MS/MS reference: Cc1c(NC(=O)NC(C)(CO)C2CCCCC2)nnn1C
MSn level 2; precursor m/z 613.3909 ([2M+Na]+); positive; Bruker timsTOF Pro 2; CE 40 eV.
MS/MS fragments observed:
<mass>156.088 161.044 180.136 318.191</mass>
<i>3 10 13 100</i>
